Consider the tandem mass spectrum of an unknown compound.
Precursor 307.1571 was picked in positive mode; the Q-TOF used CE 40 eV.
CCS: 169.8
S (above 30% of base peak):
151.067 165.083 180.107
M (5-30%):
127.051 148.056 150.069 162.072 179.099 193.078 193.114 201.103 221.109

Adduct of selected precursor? [M+H]+
Mass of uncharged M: 306.1492
What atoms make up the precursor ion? C15H20FN4O2+
Note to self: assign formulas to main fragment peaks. 193.114 C11H14FN2+, 193.078 C10H10FN2O+, 180.107 C10H13FN2+, 165.083 C9H10FN2+, 162.072 C10H9FN+, 151.067 C8H8FN2+, 148.056 C9H7FN+, 127.051 C5H7N2O2+
m/z 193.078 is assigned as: C10H10FN2O+
Which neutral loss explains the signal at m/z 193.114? C4H6N2O2
Formula: C15H19FN4O2
Determine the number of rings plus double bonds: 8
Substructures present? amide; imide; aniline nitrogen; urea; benzene ring; aryl fluoride
Annotated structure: CN1CCCN(CC(=O)N2CCNC2=O)c2cc(F)ccc21
